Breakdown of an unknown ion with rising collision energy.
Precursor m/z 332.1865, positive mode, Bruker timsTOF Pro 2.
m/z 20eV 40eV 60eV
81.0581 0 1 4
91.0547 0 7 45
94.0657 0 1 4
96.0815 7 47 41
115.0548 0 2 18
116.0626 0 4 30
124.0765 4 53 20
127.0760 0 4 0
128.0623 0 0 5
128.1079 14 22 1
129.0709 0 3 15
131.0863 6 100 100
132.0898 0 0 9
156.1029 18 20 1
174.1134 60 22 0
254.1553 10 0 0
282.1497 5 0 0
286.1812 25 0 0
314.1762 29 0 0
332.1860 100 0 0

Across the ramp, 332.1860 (C19H26NO4+) is the base peak at the low end and 131.0863 (C10H11+) at the high end.
adduct	[M+H]+
formula	C19H25NO4
smiles	COCC1(C(=O)O)CCCN(C(=O)Cc2ccc3c(c2)CCC3)C1
